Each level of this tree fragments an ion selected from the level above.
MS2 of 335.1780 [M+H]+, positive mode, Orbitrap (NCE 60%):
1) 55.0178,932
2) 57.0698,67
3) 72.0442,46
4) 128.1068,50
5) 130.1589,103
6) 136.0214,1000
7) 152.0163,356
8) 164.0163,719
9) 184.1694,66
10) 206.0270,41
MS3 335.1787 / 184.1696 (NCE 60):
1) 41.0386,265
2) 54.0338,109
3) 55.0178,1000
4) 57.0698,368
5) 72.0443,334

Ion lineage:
C18H27N2O2S+, minus C7H5NOS gives C11H22NO+
Q: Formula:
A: C18H26N2O2S
Q: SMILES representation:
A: CCCCN(CCCC)C(=O)CCn1c(=O)sc2ccccc21
